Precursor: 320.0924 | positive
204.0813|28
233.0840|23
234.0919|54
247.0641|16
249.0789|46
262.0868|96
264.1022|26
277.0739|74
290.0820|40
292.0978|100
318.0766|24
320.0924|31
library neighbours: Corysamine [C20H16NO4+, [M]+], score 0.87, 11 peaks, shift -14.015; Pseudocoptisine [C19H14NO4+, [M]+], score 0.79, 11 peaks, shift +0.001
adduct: [M]+
formula: C19H14NO4+
class: Alkaloids and derivatives > Protoberberine alkaloids and derivatives
groups: benzene ring; pyridine
name: Coptisine
smiles: c1c2c(cc3c1OCO3)-c1cc3ccc4c(c3c[n+]1CC2)OCO4
reported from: Fumaria capreolata, Coptis japonica, Chelidonium majus, among others
instrument: Orbitrap ID-X
collision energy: NCE 60
